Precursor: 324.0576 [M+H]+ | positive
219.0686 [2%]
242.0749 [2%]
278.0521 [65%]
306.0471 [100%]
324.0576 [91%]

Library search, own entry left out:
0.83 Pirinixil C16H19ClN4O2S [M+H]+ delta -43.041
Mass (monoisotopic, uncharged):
323.0495
Neutral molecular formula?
C14H14ClN3O2S
Main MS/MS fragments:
306.0471 C14H13ClN3OS+; 278.0521 C13H13ClN3S+
Which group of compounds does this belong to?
Aryl thioethers
Title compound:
Pirinixic acid
Which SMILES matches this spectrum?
c1c(Cl)nc(SCC(=O)O)nc1Nc1cccc(C)c1C
Instrument:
Orbitrap ID-X
Energy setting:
NCE 20%
